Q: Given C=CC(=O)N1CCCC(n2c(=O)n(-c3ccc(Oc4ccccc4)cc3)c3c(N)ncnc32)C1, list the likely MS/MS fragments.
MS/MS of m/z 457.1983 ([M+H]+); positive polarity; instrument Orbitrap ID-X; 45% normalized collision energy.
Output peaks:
DOMINANT: 84.0804 [C5H10N+]	138.0910 [C8H12NO+]. INTERMEDIATE: 320.1146 [C17H14N5O2+]. MINOR: 55.0176 [C3H3O+]	84.0441 [C4H6NO+]	150.0407 [C5H4N5O+]	227.0803.
